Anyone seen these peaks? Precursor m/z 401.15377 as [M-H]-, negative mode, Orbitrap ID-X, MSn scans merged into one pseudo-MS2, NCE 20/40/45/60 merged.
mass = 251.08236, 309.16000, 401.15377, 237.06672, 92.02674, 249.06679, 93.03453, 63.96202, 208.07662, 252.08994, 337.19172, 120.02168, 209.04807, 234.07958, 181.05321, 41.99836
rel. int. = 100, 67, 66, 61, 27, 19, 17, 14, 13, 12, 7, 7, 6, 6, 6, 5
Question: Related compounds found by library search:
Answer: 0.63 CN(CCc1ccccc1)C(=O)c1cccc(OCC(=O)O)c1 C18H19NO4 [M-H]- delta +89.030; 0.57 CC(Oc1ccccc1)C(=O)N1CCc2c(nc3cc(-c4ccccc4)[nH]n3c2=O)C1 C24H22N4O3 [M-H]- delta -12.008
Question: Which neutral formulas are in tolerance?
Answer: C24H23ClN4 (-0.2 ppm), C21H26N2O4S (-0.7 ppm), C14H20F6N6O (+1.9 ppm), C11H28Cl2N10S (+3.6 ppm); 70 CHNOPSFCl formulas within 5 ppm
Question: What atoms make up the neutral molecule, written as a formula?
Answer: C21H26N2O4S
Question: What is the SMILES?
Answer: O(CCCC)c1ccc(C(=O)Nc2cc(N3CCCS3(=O)=O)ccc2C)cc1
